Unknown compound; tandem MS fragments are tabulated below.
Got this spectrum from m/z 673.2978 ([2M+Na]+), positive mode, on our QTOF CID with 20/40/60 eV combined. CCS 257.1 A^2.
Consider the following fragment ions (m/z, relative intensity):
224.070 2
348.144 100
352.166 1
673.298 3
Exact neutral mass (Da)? 325.1539
Write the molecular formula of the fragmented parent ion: C34H38N10NaO4+
Major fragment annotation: 348.144 C17H19N5NaO2+
Give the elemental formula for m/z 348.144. C17H19N5NaO2+
Formula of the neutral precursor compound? C17H19N5O2
From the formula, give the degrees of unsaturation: 11
Notes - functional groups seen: amide; lactam; benzene ring
Structure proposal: Cc1cccc(N2CC(C(=O)N3CCCn4ncnc43)CC2=O)c1
